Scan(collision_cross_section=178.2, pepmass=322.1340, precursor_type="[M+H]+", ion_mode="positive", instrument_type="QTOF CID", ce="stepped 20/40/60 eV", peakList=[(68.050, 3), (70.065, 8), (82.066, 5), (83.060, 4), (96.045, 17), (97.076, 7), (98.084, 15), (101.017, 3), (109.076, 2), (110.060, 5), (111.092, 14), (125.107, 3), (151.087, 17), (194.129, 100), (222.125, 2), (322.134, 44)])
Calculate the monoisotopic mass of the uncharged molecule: 321.1259. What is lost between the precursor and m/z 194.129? C4H4N2OS. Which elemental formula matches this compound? C14H19N5O2S. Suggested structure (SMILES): Cc1cc(CN2CCN(CC(=O)Nc3nccs3)CC2)on1.
